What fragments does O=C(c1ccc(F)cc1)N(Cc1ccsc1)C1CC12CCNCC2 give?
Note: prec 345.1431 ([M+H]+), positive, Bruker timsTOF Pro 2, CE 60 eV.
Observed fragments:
74.015|0.022 C6H2+
75.023|0.041 C6H3+
95.029|0.315 C6H4F+
97.011|1.000 C5H5S+
123.024|0.333 C7H4FO+
